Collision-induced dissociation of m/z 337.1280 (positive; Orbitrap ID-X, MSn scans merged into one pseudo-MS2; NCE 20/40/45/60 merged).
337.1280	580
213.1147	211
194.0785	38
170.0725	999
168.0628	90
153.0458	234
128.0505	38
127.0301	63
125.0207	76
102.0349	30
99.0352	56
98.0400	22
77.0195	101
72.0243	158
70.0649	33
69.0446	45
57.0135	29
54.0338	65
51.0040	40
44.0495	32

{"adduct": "[M+H]+", "neutral_mass": "336.1209", "candidate_formulas": "C13H16F4N4O2 (-0.6 ppm), C18H16N4O3 (-4.5 ppm), C14H20N6S2 (+4.9 ppm); 37 CHNOPSFCl formulas within 5 ppm", "formula": "C13H16F4N4O2", "rdbe": "6", "smiles": "C1CN(c2nc(C)c(F)c(=O)[nH]2)CCN1C(=O)CCC(F)(F)F"}
